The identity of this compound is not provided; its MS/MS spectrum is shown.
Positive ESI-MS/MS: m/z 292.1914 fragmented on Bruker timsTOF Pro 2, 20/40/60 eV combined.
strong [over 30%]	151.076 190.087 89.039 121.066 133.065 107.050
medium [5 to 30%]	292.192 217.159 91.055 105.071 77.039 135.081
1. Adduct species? [M+H]+
2. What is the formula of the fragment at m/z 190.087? C11H12NO2+
3. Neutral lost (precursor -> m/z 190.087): C6H14O
4. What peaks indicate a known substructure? 91.055 = benzyl/tropylium, 77.039 = phenyl
5. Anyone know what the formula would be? C17H25NO3
6. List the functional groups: amide; alcohol; benzene ring
7. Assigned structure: C1(C)(C)N(C(=O)C(C)Oc2cccc(CO)c2)CC1(C)C
